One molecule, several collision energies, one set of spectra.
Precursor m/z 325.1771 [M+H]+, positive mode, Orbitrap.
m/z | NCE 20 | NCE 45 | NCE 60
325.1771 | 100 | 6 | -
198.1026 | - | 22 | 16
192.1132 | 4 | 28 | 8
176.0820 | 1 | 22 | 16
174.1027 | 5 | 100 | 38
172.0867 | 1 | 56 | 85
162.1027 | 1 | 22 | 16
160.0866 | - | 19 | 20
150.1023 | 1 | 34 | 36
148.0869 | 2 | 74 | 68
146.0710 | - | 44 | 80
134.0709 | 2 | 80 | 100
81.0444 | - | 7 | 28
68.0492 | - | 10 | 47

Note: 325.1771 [C17H21N6O+] is the top peak at low CE, replaced by 134.0709 [C7H8N3+] once the energy is high.
1. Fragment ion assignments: 198.1026 C12H12N3+, 192.1132 C10H14N3O+, 176.0820 C9H10N3O+, 174.1027 C10H12N3+, 172.0867 C10H10N3+, 162.1027 C9H12N3+, 160.0866 C9H10N3+, 150.1023 C8H12N3+
2. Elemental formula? C17H20N6O
3. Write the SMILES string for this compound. Cc1cc(NCC2CCC(c3nc(C4CC4)n[nH]3)O2)c(C#N)cn1
